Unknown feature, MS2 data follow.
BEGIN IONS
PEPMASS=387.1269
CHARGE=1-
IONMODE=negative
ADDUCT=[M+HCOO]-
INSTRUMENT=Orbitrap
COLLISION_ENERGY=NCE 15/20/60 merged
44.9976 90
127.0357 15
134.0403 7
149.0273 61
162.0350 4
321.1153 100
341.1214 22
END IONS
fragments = 341.1214 C18H15F2N4O-, 321.1153 C18H14FN4O-
neutral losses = CH2O2 (formic acid from the adduct) to 341.1214
formula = C18H16F2N4O
rdbe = 12
smiles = Cn1cc(-c2cc(CNC(=O)Cc3ccc(F)cc3F)ccn2)cn1
